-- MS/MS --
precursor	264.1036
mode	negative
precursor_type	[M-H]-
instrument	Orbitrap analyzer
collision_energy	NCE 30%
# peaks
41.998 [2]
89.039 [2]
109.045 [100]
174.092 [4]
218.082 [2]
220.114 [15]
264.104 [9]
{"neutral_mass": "265.1114", "precursor_ion": "C14H15FNO3-", "fragments": "220.114 C13H15FNO-, 174.092 C11H12NO-, 109.045 C7H6F-", "neutral_losses": "CO2 (carbon dioxide) to 220.114", "diagnostic_ions": "41.998 = cyanate", "formula": "C14H16FNO3", "rdbe": "7", "groups": "carboxylic acid, amide, benzene ring, pyrrolidine, aryl fluoride", "smiles": "Cc1ccc(C(=O)N2CCC(C)(C(=O)O)C2)c(F)c1"}
